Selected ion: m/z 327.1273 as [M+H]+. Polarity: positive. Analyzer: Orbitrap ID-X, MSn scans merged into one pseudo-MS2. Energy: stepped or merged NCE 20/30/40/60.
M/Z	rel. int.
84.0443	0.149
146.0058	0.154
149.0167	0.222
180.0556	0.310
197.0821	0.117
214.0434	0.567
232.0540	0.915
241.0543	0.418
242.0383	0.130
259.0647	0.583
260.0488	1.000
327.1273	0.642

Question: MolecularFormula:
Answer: C17H18N4OS
Question: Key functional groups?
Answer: amide, thiophene, pyrazole, pyrimidine
Question: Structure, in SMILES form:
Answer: Cc1cc(C(=O)NC2CCCC2)nc2cc(-c3cccs3)nn12
Question: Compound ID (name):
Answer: N-CYCLOPENTYL-7-METHYL-2-(THIOPHEN-2-YL)PYRAZOLO[1,5-A]PYRIMIDINE-5-CARBOXAMIDE
